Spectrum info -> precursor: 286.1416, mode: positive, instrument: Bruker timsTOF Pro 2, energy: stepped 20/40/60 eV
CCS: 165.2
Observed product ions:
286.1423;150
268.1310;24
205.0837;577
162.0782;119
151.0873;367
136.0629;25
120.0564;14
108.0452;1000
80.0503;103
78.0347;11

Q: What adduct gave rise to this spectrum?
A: [M+H]+
Q: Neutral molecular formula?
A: C13H15N7O
Q: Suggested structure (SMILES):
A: Cn1cccc1C(=O)NCCNc1ncc2[nH]ncc2n1
